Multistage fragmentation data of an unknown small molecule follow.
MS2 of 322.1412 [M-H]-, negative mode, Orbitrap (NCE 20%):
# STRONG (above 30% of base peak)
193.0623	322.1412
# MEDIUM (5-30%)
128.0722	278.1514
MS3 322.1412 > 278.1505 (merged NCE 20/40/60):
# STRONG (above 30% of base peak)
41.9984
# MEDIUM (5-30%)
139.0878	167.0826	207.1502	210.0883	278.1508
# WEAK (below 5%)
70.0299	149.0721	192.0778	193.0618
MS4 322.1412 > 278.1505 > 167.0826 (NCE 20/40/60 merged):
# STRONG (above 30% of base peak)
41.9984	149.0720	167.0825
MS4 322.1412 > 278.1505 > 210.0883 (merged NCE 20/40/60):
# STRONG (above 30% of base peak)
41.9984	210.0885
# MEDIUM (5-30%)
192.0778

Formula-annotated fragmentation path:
C15H20N3O5- -(CO2)-> C14H20N3O3- -(C6H9NO)-> C8H11N2O2-
C15H20N3O5- -(CO2)-> C14H20N3O3- -(C5H8)-> C9H12N3O3-
Molecular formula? C15H21N3O5
Output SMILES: CC1(C(=O)O)CCN(C(=O)C2CCC3(CC2)NC(=O)NC3=O)C1
